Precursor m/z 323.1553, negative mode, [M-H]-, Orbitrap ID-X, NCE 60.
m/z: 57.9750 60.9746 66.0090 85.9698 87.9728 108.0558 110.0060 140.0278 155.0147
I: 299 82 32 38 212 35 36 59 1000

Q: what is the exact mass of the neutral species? 324.1620. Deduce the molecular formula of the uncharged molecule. C15H24N4O2S. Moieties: amide. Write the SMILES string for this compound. CC1CCCC(NC(=O)C[S+]([O-])c2n[nH]c(C3CC3)n2)C1C.
